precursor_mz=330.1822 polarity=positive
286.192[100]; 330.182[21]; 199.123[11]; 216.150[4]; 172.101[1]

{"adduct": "[M+H]+", "formula": "C18H23N3O3", "fragments": "286.192 C17H24N3O+; 216.150 C13H18N3+; 199.123 C13H15N2+", "neutral_losses": "CO2 (carbon dioxide) to 286.192", "groups": "carboxylic acid; amide; benzene ring; pyrazole", "smiles": "CC(C)c1nn(-c2ccccc2)cc1CNC(=O)C(C)(C)C(=O)O", "name": "2,2-dimethyl-2-({[1-phenyl-3-(propan-2-yl)-1H-pyrazol-4-yl]methyl}carbamoyl)acetic acid", "instrument": "Bruker timsTOF Pro 2", "collision_energy": "20 eV", "ccs": "184.0"}
